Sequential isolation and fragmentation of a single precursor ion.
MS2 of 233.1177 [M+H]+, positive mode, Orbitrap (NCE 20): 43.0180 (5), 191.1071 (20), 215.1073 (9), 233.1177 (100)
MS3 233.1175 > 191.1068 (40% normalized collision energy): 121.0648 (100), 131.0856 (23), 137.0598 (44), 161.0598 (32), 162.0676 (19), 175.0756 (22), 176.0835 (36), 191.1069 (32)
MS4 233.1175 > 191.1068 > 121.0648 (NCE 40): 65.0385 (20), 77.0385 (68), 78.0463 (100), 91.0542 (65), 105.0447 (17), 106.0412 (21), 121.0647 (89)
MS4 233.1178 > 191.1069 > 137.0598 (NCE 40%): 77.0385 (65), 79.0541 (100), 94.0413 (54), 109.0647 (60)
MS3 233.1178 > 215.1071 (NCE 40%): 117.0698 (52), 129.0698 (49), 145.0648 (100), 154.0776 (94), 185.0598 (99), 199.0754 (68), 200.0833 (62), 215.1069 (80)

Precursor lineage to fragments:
C14H17O3+ -(C2H2O)-> C12H15O2+ -(C4H6O)-> C8H9O+
C14H17O3+ -(C2H2O)-> C12H15O2+ -(C4H6)-> C8H9O2+
C14H17O3+ -(H2O)-> C14H15O2+
{"formula": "C14H16O3", "smiles": "COc1cc2c(cc1C(C)=O)C=CC(C)(C)O2", "name": "Encecalin"}
